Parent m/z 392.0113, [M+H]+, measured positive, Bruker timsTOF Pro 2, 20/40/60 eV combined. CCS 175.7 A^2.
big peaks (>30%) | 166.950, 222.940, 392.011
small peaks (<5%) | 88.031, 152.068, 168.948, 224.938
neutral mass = 391.0031
formula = C15H13BrF3NO3
groups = amide; alcohol; benzene ring; pyrrolidine; furan; trifluoromethyl; aryl bromide
smiles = O=C(c1cc2cc(Br)ccc2o1)N1CCCC1C(O)C(F)(F)F
